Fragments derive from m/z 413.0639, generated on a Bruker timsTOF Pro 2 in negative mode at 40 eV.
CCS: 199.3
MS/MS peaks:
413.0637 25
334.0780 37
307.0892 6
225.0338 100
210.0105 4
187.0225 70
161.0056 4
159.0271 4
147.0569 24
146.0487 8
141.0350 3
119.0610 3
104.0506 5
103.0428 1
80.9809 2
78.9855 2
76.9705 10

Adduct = [M-H]-
Neutral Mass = 414.0708
Precursor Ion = C20H17N2O4S2-
Fragments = 334.0780 C19H14N2O2S-; 225.0338 C9H9N2O3S-; 187.0225 C11H7OS-
Formula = C20H18N2O4S2
Rdbe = 13
Groups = amide; aniline nitrogen; sulfonamide; benzene ring; thiophene
Smiles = CS(=O)(=O)Nc1cccc(CNC(=O)c2cc3c(s2)-c2ccccc2OC3)c1
